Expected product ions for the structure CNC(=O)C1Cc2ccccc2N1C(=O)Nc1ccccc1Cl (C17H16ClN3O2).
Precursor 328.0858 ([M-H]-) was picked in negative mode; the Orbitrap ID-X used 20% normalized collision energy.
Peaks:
| m/z | rel. int. |
|---|---|
| 126.011 | 313 |
| 175.087 | 999 |
| 201.066 | 179 |
